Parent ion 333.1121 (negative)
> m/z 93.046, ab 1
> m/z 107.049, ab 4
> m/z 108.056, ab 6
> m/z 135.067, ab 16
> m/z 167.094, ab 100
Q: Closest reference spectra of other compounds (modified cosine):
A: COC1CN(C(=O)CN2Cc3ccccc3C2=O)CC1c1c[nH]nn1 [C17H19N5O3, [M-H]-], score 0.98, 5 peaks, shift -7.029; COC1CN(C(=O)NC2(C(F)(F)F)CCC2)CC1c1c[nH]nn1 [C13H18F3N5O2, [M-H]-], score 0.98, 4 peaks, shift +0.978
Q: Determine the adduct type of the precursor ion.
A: [M-H]-
Q: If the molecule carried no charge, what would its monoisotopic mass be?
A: 334.1197
Q: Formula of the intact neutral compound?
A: C16H19ClN4O2
Q: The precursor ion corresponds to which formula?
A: C16H18ClN4O2-
Q: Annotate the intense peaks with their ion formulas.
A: 167.094 C7H11N4O-, 135.067 C6H7N4-, 108.056 C5H6N3-
Q: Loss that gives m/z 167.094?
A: C9H7ClO
Q: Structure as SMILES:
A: COC1CN(C(=O)Cc2ccc(C)cc2Cl)CC1c1c[nH]nn1
Q: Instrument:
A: Bruker timsTOF Pro 2
Q: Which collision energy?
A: 40 eV
Q: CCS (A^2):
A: 187.7
